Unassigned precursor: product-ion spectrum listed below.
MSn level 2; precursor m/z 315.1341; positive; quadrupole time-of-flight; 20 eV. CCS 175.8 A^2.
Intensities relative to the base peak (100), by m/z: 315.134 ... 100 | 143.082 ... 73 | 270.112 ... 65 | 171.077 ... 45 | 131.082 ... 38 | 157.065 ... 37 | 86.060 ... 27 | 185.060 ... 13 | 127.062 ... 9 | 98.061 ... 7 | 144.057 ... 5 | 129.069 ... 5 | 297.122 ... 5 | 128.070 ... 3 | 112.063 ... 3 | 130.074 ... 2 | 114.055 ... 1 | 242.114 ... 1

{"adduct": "[M+H]+", "formula": "C17H18N2O4", "groups": "amide; benzene ring; morpholine", "smiles": "NC(=O)C1CN(C(=O)COc2ccc3ccccc3c2)CCO1"}
